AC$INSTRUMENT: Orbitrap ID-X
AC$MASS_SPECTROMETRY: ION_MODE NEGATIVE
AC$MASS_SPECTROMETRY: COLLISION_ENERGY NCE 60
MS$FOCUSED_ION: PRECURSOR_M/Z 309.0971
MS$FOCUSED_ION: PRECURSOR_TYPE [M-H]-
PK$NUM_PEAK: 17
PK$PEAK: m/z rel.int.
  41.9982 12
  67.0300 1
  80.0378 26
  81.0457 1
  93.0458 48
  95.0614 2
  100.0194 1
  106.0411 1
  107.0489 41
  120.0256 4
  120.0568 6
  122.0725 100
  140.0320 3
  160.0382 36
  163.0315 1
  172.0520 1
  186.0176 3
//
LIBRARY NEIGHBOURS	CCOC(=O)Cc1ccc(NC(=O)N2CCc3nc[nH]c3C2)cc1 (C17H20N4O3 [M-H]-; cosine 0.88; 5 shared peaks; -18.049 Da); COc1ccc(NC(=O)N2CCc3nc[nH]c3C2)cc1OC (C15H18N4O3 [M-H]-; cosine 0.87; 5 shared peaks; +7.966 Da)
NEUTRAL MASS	310.1041
FORMULA	C14H13F3N4O
PRECURSOR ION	C14H12F3N4O-
FRAGMENTS	122.0725 C6H8N3-, 107.0489 C5H5N3-, 93.0458 C5H5N2-
DIAGNOSTIC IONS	41.9982 = cyanate
GROUPS	urea, benzene ring, imidazole, trifluoromethyl
SMILES	c1ccc(C(F)(F)F)c(NC(=O)N2CCc3nc[nH]c3C2)c1
NAME	N-[2-(TRIFLUOROMETHYL)PHENYL]-1H,4H,5H,6H,7H-IMIDAZO[4,5-C]PYRIDINE-5-CARBOXAMIDE
